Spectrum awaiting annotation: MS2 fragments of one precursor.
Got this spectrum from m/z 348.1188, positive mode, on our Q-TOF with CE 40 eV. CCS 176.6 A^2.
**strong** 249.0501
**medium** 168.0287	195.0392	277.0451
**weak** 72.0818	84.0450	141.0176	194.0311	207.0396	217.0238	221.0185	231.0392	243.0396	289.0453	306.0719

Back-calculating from [M+H]+, 348.1188 - 1.0073 yields a neutral mass of 347.1115 Da.
Got 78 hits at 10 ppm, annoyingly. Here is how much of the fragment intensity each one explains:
C16H17N3O6 -0.6 ppm, 100%
C11H18ClN7O4 +1.9 ppm, 99%
C10H18N7O5P +2.4 ppm, 100%
C17H18FN3O2S +3.3 ppm, 100%
C15H20F2NO4P +5.0 ppm, 100%
C17H18FN3O2S and C16H17N3O6 explain the fragments about equally well. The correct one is C17H18FN3O2S (+3.3 ppm, RDBE 10).
Given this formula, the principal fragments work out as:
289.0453 C14H10FN2O2S+, loss of C3H9N
277.0451 C13H10FN2O2S+, loss of C4H9N
249.0501 C12H10FN2OS+, loss of C5H9NO
221.0185 C10H6FN2OS+, loss of C7H13NO
195.0392 C9H8FN2S+, loss of C8H11NO2
Possible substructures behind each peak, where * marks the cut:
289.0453 *CC(CC(*)=O)C(=O)Nc1scnc1-c1ccc(F)cc1
277.0451 *C(=O)CC(*)C(=O)Nc1scnc1-c1ccc(F)cc1
221.0185 *C(=O)Nc1scnc1-c1ccc(F)cc1
195.0392 *Nc1scnc1-c1ccc(F)cc1
The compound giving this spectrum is N-[4-(4-fluorophenyl)-1,3-thiazol-5-yl]-5-oxo-1-(propan-2-yl)pyrrolidine-3-carboxamide, C17H18FN3O2S, SMILES CC(C)N1CC(C(=O)Nc2scnc2-c2ccc(F)cc2)CC1=O.
